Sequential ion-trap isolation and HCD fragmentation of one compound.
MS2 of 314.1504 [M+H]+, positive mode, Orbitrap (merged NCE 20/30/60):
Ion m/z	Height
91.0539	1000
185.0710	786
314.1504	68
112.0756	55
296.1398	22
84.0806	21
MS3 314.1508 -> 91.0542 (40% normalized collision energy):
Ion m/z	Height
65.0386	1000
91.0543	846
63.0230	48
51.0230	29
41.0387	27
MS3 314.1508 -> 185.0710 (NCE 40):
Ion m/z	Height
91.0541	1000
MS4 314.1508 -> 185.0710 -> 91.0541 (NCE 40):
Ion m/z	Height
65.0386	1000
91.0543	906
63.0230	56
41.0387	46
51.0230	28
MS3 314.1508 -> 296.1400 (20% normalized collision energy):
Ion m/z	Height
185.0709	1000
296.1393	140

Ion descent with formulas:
C17H20N3O3+ -(C10H13N3O3)-> C7H7+
C17H20N3O3+ -(C6H11NO2)-> C11H9N2O+ -(C4H2N2O)-> C7H7+
C17H20N3O3+ -(H2O)-> C17H18N3O2+
Formula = C17H19N3O3
Smiles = O=C(O)C1CCCN(C(=O)c2cnn(Cc3ccccc3)c2)C1
